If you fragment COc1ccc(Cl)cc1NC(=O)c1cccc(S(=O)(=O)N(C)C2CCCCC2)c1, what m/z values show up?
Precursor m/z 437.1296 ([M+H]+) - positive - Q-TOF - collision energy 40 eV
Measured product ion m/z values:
Strong (above 30% of base peak): 105.034 [C7H5O+] / 121.029 / 168.996 [C7H5O3S+] / 198.022 [C8H8NO3S+] / 204.139 / 232.133 / 280.100 [C14H18NO3S+]
Medium (5-30%): 77.039 [C6H5+] / 112.112 [C7H14N+] / 120.021 / 231.125
Weak (below 5%): 93.034 [C6H5O+] / 122.060 [C7H8NO+] / 134.060 [C8H8NO+] / 170.027 [C7H8NO2S+] / 203.131 / 230.117
